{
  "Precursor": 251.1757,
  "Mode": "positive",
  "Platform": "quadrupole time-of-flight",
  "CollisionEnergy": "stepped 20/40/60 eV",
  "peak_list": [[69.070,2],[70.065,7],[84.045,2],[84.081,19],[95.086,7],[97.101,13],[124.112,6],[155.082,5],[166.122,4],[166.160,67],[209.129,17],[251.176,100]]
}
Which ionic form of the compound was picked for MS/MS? [M+H-NH3]+. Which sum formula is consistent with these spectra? C14H25N3O2. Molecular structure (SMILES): C=CCN(CCC(=O)NC(N)=O)CC1CCCCC1.
